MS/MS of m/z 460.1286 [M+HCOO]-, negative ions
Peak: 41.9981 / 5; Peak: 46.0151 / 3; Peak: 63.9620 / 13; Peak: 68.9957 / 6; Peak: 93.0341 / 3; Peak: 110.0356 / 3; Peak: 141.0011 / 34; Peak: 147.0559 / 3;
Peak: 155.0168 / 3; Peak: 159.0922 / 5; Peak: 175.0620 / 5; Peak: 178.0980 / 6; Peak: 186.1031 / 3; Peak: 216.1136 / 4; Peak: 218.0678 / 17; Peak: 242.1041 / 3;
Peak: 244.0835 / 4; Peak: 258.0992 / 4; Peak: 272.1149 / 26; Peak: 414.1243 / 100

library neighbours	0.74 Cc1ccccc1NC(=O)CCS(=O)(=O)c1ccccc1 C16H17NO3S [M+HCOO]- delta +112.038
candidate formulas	C19H21N5O4S (-2.5 ppm), C18H26Cl2F3NO2 (+2.7 ppm), C17H20F3N5O2S (+3.4 ppm), C13H26ClF4N3O3S (-3.7 ppm); 86 CHNOPSFCl formulas within 5 ppm
formula	C19H21N5O4S
fragments	414.1243 C19H20N5O4S-; 272.1149 C13H14N5O2-; 141.0011 C6H5O2S-
diagnostic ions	41.9981 = cyanate
smiles	CCC(CS(=O)(=O)c1ccccc1)NC(=O)c1cnn(-c2ccc(=O)[nH]n2)c1C
instrument	Orbitrap ID-X, MSn scans merged into one pseudo-MS2
collision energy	stepped or merged NCE 15/20/40/60
